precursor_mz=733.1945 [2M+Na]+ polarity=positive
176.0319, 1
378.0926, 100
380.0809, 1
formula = C15H21N3O3S2
precursor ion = C30H42N6NaO6S4+
smiles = CC(C)n1cc(S(=O)(=O)N2CC(CO)C(c3ccsc3)C2)cn1
instrument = Bruker timsTOF Pro 2
collision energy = stepped 20/40/60 eV
ccs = 273.7
